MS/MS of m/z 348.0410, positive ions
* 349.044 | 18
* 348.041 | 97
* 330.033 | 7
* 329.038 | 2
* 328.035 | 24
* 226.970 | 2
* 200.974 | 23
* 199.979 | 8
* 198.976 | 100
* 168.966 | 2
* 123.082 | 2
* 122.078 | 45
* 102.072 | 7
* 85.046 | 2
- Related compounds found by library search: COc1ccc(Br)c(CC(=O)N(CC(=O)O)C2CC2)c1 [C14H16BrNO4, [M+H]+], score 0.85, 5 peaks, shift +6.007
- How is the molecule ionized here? [M+H]+
- State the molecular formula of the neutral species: C14H16BrF2NO2
- Elemental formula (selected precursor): C14H17BrF2NO2+
- Formula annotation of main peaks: 328.035 C14H16BrFNO2+; 122.078 C5H10F2N+; 102.072 C5H9FN+
- Determine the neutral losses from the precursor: FH (hydrogen fluoride) to 328.035
- Which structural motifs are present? amide; methoxy; benzene ring; aryl bromide
- Proposed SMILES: COc1ccc(Br)cc1CC(=O)NCC1CC(F)(F)C1
- Instrument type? Bruker timsTOF Pro 2
- Which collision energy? 20 eV
- Collision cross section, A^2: 169.6
